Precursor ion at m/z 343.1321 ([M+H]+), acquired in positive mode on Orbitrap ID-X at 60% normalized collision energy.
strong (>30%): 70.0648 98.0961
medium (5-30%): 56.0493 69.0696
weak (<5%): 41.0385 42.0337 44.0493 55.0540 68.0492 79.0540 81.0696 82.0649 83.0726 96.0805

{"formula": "C15H22N2O5S", "rdbe": "6", "name": "methyl 2-methoxy-4-[(2-methylpiperidin-3-yl)sulfamoyl]benzoate", "smiles": "COC(=O)c1ccc(S(=O)(=O)NC2CCCNC2C)cc1OC"}
